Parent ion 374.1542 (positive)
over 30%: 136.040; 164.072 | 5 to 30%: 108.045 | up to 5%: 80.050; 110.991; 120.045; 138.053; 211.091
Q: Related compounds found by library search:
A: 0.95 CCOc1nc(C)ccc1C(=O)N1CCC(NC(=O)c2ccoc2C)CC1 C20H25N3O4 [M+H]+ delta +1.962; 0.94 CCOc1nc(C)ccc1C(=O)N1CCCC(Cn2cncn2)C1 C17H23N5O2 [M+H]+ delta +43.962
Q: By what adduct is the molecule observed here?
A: [M+H]+
Q: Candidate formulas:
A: C19H23N3O3S (+2.4 ppm), C19H23F4NS (-4.9 ppm), C13H26Cl2FN5O2 (+5.8 ppm); 84 CHNOPSFCl formulas within 10 ppm
Q: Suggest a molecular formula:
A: C19H23N3O3S
Q: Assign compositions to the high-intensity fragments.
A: 211.091 C10H15N2OS+; 164.072 C9H10NO2+; 136.040 C7H6NO2+; 120.045 C7H6NO+; 108.045 C6H6NO+
Q: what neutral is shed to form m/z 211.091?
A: C9H9NO2
Q: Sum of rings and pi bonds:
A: 10
Q: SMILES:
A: CCOc1nc(C)ccc1C(=O)N1CCC(NC(=O)c2ccsc2)CC1
Q: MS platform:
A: Bruker timsTOF Pro 2
Q: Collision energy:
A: 40 eV
Q: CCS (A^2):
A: 194.4
